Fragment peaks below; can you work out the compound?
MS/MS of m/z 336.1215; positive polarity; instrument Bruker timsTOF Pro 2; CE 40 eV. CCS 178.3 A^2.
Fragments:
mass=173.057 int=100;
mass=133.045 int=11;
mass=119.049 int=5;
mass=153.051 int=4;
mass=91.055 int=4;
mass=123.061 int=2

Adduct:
[M+H]+
MolecularFormula:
C18H16F3NO2
Inferred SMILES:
FC(F)(F)c1ccc(CNC(=O)C2COc3ccccc32)c(C)c1
